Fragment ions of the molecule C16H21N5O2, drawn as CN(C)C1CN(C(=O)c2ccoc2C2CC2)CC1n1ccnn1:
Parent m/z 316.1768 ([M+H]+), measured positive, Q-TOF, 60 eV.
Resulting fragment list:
{"x": [77.0391, 79.0547, 81.0452, 95.0609, 96.0684, 107.0496, 109.0764, 121.0289, 135.0447],
 "I": [100, 42, 6, 4, 3, 36, 2, 4, 3]}
